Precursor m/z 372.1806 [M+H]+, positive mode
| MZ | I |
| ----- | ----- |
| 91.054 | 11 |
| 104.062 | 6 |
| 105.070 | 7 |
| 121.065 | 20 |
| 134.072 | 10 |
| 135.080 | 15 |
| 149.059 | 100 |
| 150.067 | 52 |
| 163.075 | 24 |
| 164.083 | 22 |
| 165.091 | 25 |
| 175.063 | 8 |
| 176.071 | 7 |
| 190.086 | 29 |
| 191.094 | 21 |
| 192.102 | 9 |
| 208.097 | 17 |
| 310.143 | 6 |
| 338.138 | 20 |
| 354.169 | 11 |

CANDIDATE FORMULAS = C21H25NO5 (+0.1 ppm), C15H34NO3PS2 (+4.2 ppm), C14H22FN7O4 (+4.3 ppm); 29 CHNOPSFCl formulas within 5 ppm
FORMULA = C21H25NO5
DIAGNOSTIC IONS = 121.065 = methoxybenzyl, 91.054 = benzyl/tropylium
GROUPS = methoxy; benzene ring
SMILES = COc1cc2c(cc1OC)C1Cc3ccc(OC)c(OC)c3C[N+]1([O-])CC2
NAME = Corynoxidine
INSTRUMENT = Orbitrap ID-X
COLLISION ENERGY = 60% (normalized)
